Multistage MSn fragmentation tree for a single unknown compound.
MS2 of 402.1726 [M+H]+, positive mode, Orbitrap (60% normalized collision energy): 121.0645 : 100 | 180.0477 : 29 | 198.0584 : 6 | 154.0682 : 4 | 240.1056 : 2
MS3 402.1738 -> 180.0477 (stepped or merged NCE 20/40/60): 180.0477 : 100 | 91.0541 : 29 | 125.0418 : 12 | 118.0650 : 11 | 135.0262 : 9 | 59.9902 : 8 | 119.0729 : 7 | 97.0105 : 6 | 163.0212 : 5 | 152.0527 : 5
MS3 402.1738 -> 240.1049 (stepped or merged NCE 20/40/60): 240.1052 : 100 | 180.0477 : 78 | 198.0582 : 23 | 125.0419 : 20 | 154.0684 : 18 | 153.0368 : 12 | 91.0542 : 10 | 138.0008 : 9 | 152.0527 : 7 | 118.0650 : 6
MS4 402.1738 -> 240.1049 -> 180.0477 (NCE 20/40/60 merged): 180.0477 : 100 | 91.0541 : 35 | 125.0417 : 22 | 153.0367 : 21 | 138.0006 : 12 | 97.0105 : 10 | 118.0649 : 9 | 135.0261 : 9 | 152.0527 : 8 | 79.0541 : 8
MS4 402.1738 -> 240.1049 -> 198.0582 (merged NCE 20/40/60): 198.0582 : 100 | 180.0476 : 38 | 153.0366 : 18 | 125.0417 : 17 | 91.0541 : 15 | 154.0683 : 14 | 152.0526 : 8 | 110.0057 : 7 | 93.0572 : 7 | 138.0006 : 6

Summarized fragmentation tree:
C22H28NO4S+ -(C13H18O3)-> C9H10NOS+
C22H28NO4S+ -(C10H10O2)-> C12H18NO2S+ -(C3H8O)-> C9H10NOS+
C22H28NO4S+ -(C10H10O2)-> C12H18NO2S+ -(C3H6)-> C9H12NO2S+
{"formula": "C22H27NO4S", "smiles": "CCCOC(=O)c1c(NC(=O)CCc2ccc(OC)cc2)sc2c1CCCC2"}
